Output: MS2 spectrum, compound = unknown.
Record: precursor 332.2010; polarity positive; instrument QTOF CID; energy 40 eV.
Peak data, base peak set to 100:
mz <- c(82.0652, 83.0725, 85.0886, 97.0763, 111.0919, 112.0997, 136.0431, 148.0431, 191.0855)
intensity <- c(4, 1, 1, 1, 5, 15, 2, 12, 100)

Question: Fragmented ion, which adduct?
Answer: [M+H]+
Question: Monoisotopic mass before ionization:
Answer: 331.1930
Question: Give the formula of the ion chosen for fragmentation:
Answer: C15H30N3O3S+
Question: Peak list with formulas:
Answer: 148.0431 C5H10NO2S+; 112.0997 C6H12N2+; 111.0919 C6H11N2+; 82.0652 C5H8N+
Question: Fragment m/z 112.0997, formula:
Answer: C6H12N2+
Question: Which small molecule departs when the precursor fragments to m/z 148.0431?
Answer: C10H20N2O
Question: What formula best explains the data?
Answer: C15H29N3O3S
Question: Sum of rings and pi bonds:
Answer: 3
Question: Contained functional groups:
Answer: amide; tertiary amine; sulfonamide
Question: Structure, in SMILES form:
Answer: CC1CCCCC1NC(=O)CN1CCCN(S(C)(=O)=O)CC1
